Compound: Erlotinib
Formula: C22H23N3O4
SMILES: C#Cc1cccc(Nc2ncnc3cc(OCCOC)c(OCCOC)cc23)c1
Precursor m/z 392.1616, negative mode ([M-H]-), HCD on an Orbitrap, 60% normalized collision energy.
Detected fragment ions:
peaks = {
    246.0659: 100,
    274.0609: 52,
    218.0712: 20,
    302.0921: 17,
    276.0765: 14,
    258.0659: 10,
    245.0581: 8,
    260.0816: 7,
    259.0737: 5,
    191.0603: 5,
    288.0765: 4,
    228.0555: 4,
    273.0533: 4,
    229.0633: 3,
    275.0689: 3,
    257.0582: 3,
    219.0552: 3,
    244.0503: 3,
    220.0504: 2,
    134.0238: 2
}
